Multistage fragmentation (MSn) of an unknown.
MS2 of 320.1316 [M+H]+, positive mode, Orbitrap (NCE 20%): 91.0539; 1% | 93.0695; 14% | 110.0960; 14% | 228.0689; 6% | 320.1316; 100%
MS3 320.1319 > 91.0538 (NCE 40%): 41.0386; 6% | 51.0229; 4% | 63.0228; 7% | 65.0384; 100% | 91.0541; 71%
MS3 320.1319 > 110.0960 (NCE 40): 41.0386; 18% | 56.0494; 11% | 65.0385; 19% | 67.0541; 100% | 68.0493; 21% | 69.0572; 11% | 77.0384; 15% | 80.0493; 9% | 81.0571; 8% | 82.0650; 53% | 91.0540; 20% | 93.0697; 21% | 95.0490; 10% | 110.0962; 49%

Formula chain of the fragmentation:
C17H22NO3S+ -(C10H15NO3S)-> C7H7+
C17H22NO3S+ -(C10H10O3S)-> C7H12N+
Question: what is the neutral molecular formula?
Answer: C17H21NO3S
Question: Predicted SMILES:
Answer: CS(=O)(=O)c1ccc(CCC(=O)N2C3C=CCC2CC3)cc1
